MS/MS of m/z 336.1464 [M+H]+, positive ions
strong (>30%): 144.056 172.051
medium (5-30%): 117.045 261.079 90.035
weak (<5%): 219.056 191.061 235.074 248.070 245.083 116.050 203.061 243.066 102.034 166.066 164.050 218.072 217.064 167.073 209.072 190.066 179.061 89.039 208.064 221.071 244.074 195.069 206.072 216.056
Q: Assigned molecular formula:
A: C18H17N5O2
Q: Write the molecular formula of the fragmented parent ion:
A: C18H18N5O2+
Q: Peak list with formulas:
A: 261.079 C15H9N4O+; 172.051 C9H6N3O+; 144.056 C8H6N3+; 117.045 C7H5N2+; 90.035 C6H4N+
Q: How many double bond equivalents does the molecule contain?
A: 13
Q: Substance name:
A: N-[3-(dimethylcarbamoyl)phenyl]-3-(1H-1,2,4-triazol-5-yl)benzamide
Q: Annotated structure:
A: CN(C)C(=O)c1cccc(NC(=O)c2cccc(-c3ncn[nH]3)c2)c1
Q: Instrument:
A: Bruker timsTOF Pro 2
Q: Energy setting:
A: 60 eV
Q: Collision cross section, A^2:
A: 177.4
